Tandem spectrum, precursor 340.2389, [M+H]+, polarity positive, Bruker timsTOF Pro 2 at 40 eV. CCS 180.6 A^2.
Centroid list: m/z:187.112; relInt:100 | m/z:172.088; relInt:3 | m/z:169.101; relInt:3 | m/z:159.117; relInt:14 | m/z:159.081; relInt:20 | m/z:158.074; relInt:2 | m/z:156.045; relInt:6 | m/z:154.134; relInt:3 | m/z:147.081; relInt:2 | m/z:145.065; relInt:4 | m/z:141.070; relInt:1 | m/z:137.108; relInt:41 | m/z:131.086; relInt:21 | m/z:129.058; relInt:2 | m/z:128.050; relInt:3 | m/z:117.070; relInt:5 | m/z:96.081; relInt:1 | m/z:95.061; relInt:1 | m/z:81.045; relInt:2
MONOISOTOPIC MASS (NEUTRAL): 339.2311
Precursor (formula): C21H30N3O+
Peak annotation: 187.112 C13H15O+; 159.117 C12H15+; 159.081 C11H11O+; 154.134 C8H16N3+; 145.065 C10H9O+; 137.108 C8H13N2+; 131.086 C10H11+; 117.070 C9H9+
Calculated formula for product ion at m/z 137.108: C8H13N2+
Anyone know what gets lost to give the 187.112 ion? C8H15N3
Formula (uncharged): C21H29N3O
Double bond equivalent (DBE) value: 9
What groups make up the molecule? secondary amine; benzene ring; imidazole
Suggested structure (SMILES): C(C(C)C)n1ccnc1CNC1CCCOc2cc3c(cc21)CCC3
Record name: N-{[1-(2-methylpropyl)-1H-imidazol-2-yl]methyl}-2H,3H,4H,5H,7H,8H,9H-indeno[5,6-b]oxepin-5-amine
